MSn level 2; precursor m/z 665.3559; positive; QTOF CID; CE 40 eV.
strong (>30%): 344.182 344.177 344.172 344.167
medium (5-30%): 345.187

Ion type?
[2M+Na]+
Q: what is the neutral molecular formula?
C20H23N3O
